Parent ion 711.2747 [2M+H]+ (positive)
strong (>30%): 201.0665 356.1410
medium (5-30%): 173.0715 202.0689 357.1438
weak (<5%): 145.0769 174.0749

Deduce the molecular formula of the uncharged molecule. C19H18FN3O3
Assigned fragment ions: 356.1410 C19H19FN3O3+
Structure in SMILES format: N#Cc1c2c(cn(CC(=O)NCCOc3ccc(F)cc3)c1=O)CCC2
MS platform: Bruker timsTOF Pro 2
Which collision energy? 20/40/60 eV combined
CCS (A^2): 239.2
